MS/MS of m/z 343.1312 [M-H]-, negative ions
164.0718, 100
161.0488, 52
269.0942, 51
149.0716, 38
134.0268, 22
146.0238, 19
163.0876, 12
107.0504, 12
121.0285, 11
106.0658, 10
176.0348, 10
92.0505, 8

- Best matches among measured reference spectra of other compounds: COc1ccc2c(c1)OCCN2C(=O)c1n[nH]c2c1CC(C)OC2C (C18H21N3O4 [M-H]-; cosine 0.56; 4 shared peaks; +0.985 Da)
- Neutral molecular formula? C18H20N2O5
- MS2 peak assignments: 269.0942 C15H13N2O3-; 164.0718 C9H10NO2-; 163.0876 C9H11N2O-; 161.0488 C9H7NO2-; 149.0716 C8H9N2O-; 146.0238 C8H4NO2-; 134.0268 C7H4NO2-; 107.0504 C7H7O-
- Which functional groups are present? carboxylic acid; amide; methoxy; benzene ring; pyridine
- Molecular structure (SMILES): COc1ccc(CN(C)C(=O)c2ccc(C(=O)O)c(C)n2)c(OC)c1
- Compound: 6-{[(2,4-dimethoxyphenyl)methyl](methyl)carbamoyl}-2-methylpyridine-3-carboxylic acid
- MS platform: Bruker timsTOF Pro 2
- CE: 40 eV
- CCS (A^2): 180.5
